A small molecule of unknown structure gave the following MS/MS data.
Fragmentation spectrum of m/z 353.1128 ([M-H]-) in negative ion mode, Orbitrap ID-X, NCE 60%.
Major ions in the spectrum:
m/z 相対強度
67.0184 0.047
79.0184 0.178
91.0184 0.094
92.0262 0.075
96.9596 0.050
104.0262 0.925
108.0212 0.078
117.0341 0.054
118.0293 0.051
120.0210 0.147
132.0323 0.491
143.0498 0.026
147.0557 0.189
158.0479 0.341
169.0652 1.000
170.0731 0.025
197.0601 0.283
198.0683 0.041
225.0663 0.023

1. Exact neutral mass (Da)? 354.1216
2. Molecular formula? C19H18N2O5
3. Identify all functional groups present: carboxylic acid; amide; methoxy; benzene ring; furan
4. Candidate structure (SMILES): COc1ccc(C2=NN(C(=O)C3CC3C(=O)O)C(c3ccco3)C2)cc1
